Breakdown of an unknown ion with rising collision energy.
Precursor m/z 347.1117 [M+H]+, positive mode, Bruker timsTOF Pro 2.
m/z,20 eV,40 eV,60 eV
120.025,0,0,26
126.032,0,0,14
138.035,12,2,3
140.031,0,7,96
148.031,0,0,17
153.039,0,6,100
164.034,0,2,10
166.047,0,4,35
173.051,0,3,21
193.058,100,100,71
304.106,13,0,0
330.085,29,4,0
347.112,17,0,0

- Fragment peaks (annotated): 330.085 C17H11F3N3O+; 304.106 C16H13F3N3+; 173.051 C10H6FN2+; 138.035 C7H5FNO+; 120.025 C7H3FN+
- State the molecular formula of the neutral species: C17H13F3N4O
- Connectivity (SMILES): NC(=O)c1ccc(NCc2ccn(-c3c(F)cccc3F)n2)cc1F
- Which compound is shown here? 4-({[1-(2,6-difluorophenyl)-1H-pyrazol-3-yl]methyl}amino)-2-fluorobenzamide
